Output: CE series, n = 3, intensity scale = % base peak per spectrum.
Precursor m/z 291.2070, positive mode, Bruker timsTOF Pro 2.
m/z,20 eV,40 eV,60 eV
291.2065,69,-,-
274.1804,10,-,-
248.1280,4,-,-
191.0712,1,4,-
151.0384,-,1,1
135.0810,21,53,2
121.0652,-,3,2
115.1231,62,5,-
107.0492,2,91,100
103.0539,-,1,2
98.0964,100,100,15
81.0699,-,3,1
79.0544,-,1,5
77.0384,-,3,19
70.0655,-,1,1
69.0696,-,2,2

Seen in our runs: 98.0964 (C6H12N+) tops the low-energy scan, 107.0492 (C7H7O+) tops the high-energy scan.
1. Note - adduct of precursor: [M+H]+
2. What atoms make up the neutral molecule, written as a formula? C17H26N2O2
3. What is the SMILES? CCOc1ccc(CCC(=O)N2CCC(N)CC2C)cc1
